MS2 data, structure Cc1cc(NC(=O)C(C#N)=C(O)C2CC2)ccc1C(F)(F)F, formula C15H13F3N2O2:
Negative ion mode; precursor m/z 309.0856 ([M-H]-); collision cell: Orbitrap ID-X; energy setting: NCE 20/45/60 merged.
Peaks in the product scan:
mz 309.084 intensity 85; mz 174.053 intensity 11; mz 154.047 intensity 12; mz 134.041 intensity 43; mz 108.045 intensity 100; mz 67.019 intensity 4; mz 65.998 intensity 13
